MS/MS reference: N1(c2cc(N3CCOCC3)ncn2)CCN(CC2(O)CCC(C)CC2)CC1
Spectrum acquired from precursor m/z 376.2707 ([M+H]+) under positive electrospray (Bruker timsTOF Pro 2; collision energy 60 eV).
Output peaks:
207.1246 | 100% (C10H15N4O+)
233.1403 | 96% (C12H17N4O+)
193.1094 | 19% (C9H13N4O+)
137.0715 | 15%
163.0983 | 15% (C8H11N4+)
189.1141 | 9% (C10H13N4+)
136.0872 | 8% (C7H10N3+)
122.0718 | 8% (C6H8N3+)
Ion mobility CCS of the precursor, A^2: 202.8
